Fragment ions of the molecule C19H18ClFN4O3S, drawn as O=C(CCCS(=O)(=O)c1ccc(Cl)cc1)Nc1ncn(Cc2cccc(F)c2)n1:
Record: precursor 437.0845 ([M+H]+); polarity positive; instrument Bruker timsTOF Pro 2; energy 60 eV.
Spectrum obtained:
83.030 8, 109.045 100 "C7H6F+", 111.000 43 "C6H4Cl+", 139.003 9, 158.967 9 "C6H4ClOS+", 174.962 18 "C6H4ClO2S+", 193.089 4, 217.009 3 "C9H10ClO2S+"
CCS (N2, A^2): 204.6
